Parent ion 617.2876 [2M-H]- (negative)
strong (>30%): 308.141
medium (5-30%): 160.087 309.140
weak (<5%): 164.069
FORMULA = C18H19N3O2
FRAGMENTS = 308.141 C18H18N3O2-; 160.087 C9H10N3-
GROUPS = amide; phenol; benzene ring; imidazole
SMILES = CC(NC(=O)CCc1ccccc1O)c1nc2ccccc2[nH]1
INSTRUMENT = Bruker timsTOF Pro 2
COLLISION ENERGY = 40 eV
CCS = 243.5
